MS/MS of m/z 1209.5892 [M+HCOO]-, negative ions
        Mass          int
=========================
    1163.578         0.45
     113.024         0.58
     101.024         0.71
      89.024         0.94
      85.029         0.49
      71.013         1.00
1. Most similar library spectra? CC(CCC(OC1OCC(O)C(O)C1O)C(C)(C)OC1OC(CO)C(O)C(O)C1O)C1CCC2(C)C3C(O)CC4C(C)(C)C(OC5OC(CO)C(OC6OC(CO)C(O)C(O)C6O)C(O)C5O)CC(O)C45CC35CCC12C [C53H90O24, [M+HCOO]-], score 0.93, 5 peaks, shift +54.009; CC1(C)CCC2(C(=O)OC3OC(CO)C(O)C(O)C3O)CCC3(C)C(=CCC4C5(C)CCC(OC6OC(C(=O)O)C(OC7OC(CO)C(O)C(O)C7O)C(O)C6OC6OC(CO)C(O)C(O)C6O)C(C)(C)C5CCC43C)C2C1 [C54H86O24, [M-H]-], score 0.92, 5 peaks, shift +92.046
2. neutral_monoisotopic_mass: 1164.5928
3. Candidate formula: C56H92O25
4. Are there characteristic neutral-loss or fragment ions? 113.024 = hexuronic-acid or hexose ring fragment
5. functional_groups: alcohol, glycoside, steroid-type tetracycle
6. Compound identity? Glyco-diosgenin
7. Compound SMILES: CC1CCC2(OC1)OC1CC3C4CC=C5CC(OCCC(COC6OC(CO)C(OC7OC(CO)C(O)C(O)C7O)C(O)C6O)COC6OC(CO)C(OC7OC(CO)C(O)C(O)C7O)C(O)C6O)CCC5(C)C4CCC3(C)C1C2C
8. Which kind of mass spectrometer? Orbitrap ID-X
9. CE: merged NCE 15/20/60
